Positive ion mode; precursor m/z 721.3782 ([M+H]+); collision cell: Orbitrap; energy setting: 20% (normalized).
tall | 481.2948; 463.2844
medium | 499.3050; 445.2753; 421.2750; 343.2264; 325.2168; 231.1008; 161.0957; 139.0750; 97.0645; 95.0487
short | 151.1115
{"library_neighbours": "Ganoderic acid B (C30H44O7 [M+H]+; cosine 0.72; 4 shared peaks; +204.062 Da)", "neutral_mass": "720.3721", "formula": "C38H56O13", "np_class": "Terpenoids; Triterpenoids; Cucurbitane triterpenoids", "smiles": "CC(=O)OC(C)(C)C=CC(=O)C(C)(O)C1C(O)CC2(C)C3CC=C4C(CC(OC5OC(CO)C(O)C(O)C5O)C(=O)C4(C)C)C3(C)C(=O)CC12C", "name": "Arvenin I", "main_family": "Cucurbitaceae"}
